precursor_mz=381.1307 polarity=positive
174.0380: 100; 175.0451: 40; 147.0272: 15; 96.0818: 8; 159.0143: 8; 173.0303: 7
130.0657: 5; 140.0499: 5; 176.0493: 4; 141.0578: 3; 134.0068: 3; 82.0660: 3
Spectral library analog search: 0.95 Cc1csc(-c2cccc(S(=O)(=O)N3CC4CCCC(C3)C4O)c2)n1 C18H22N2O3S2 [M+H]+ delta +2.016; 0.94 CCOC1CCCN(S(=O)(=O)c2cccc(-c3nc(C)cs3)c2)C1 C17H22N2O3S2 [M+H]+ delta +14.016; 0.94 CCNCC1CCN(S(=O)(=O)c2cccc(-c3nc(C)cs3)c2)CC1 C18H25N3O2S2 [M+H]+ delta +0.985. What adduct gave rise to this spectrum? [M+H]+. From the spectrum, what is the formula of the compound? C18H24N2O3S2. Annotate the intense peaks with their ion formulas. 174.0380 C10H8NS+, 96.0818 C6H10N+. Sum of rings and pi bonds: 8. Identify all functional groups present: alcohol; sulfonamide; benzene ring; pyrrolidine; thiazole. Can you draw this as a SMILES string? CCCC1(CO)CCN(S(=O)(=O)c2cccc(-c3nc(C)cs3)c2)C1. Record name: {1-[3-(4-methyl-1,3-thiazol-2-yl)benzenesulfonyl]-3-propylpyrrolidin-3-yl}methanol. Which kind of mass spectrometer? Bruker timsTOF Pro 2. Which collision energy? 60 eV. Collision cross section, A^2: 186.4.
